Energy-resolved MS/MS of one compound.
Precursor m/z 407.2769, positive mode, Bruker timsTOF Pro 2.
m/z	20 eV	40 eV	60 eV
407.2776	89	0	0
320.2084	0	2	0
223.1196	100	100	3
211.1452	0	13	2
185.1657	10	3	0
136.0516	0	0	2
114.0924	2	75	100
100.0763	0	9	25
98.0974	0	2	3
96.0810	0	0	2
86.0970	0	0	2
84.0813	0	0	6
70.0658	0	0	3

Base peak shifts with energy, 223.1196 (C10H15N4O2+) first, then 114.0924 (C6H12NO+) at the top of the ramp.
1. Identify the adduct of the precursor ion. [M+H]+
2. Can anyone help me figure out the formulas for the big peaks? 223.1196 C10H15N4O2+, 211.1452 C11H19N2O2+, 114.0924 C6H12NO+, 100.0763 C5H10NO+
3. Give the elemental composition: C20H34N6O3
4. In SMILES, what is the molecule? O=C(Nc1cnn(CCN2CCOCC2)c1)N1CCCC(CN2CCOCC2)C1
